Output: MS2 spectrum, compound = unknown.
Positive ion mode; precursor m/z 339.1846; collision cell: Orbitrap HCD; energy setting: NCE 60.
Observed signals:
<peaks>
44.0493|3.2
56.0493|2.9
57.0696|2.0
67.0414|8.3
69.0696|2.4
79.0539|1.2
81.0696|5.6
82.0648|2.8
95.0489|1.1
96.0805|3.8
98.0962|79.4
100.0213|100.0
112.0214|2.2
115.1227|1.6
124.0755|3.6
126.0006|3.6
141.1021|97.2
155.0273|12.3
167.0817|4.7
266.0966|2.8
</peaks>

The [M+H]+ assignment implies a neutral mass of 339.1846 - 1.0073 = 338.1773 Da.
16 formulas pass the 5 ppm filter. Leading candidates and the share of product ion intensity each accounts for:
C16H26N4O2S -1.0 ppm, 100%
C9H23FN10OS +3.6 ppm, 99%
C13H27FN4O3S -4.3 ppm, 94%
Second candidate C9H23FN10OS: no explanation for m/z 266.0966. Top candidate C16H26N4O2S: C12H16N3O2S+.
Top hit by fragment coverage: C16H26N4O2S [-1.0 ppm, RDBE 6]
Proposed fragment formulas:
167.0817 C8H11N2O2+, loss of C8H16N2S
155.0273 C6H7N2OS+, loss of C10H20N2O
141.1021 C7H13N2O+, loss of C9H14N2OS
100.0213 C4H6NS+, loss of C12H21N3O2
98.0962 C6H12N+, loss of C10H15N3O2S
81.0696 C6H9+, loss of C10H18N4O2S
67.0414 C4H5N+, loss of C12H22N3O2S
Interpreted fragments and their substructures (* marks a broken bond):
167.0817 *C(=O)NCC1CCN(C(*)=O)CC1
155.0273 *CNC(=O)Nc1cccs1
100.0213 *Nc1cccs1
98.0962 *CC1CCN(*)CC1
What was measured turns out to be CC(C)(C)NC(=O)N1CCC(CNC(=O)Nc2cccs2)CC1, i.e. C16H26N4O2S.
